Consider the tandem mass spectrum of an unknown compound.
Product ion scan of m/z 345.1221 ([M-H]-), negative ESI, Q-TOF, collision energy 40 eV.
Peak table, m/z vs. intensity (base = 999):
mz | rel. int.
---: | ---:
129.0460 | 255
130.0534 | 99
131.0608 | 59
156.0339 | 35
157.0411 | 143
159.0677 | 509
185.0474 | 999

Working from [M-H]-: M = 345.1221 + 1.0073 = 346.1294 Da.
Elemental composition C17H14N8O (+0.9 ppm, RDBE 15), picked from 77 formulas within 10 ppm.
So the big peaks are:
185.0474 C9H5N4O-, loss of C8H8N4
159.0677 C8H7N4-, loss of C9H6N4O
129.0460 C8H5N2-, loss of C9H8N6O
Structure: O=C(Cc1ccc(-n2cnnn2)cc1)Nc1cc(-c2ccncc2)n[nH]1 (C17H14N8O).
